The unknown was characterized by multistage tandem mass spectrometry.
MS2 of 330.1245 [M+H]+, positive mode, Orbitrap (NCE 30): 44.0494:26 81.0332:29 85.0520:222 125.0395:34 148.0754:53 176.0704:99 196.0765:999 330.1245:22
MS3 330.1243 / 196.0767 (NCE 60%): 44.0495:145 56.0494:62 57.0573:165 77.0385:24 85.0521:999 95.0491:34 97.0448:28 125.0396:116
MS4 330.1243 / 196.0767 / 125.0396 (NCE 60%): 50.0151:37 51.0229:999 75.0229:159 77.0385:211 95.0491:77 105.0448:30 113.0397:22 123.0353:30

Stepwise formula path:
C17H17FN3O3+, minus C7H6N2O gives C10H11FNO2+, minus C3H5NO gives C7H6FO+
Molecular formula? C17H16FN3O3
Identify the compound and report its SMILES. o1ccc(-c2cnn(CCNC(=O)COc3ccccc3F)c2)c1
